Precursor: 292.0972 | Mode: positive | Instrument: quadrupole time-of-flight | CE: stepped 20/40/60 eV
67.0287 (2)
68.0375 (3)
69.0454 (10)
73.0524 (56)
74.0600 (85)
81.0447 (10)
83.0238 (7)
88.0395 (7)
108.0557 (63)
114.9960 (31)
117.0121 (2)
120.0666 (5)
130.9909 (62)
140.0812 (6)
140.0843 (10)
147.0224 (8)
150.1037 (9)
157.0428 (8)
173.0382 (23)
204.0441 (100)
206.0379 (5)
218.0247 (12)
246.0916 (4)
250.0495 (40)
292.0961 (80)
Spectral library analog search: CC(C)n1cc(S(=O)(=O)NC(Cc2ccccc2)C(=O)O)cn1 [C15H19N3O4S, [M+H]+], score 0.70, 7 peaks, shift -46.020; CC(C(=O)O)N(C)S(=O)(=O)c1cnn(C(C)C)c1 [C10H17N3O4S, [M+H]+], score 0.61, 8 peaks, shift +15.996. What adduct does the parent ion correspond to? [M+H]+. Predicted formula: C10H17N3O5S. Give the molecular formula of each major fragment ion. 250.0495 C7H12N3O5S+; 218.0247 C6H8N3O4S+; 204.0441 C6H10N3O3S+; 173.0382 C6H9N2O2S+; 130.9909 C3H3N2O2S+; 114.9960 C3H3N2OS+; 74.0600 C3H8NO+; 73.0524 C3H7NO+. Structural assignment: COCC(NS(=O)(=O)c1cnn(C(C)C)c1)C(=O)O.
